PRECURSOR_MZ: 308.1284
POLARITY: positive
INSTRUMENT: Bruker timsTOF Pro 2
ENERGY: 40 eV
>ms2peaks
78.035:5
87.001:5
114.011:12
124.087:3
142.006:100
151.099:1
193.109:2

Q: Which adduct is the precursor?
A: [M+H]+
Q: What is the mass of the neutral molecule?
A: 307.1200
Q: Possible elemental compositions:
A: C11H19ClFN5O2 (0.0 ppm), C19H17NO3 (+0.9 ppm), C14H20F3NOS (-2.1 ppm), C14H18ClN5O (+3.7 ppm), C11H22ClN5OS (-7.3 ppm); 36 CHNOPSFCl formulas within 10 ppm
Q: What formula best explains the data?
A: C14H18ClN5O
Q: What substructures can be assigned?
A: amide, piperazine, pyrazole, aryl chloride
Q: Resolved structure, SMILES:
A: N1(C(=O)c2cc(Cl)cn2C)CCN(c2cc(C)[nH]n2)CC1
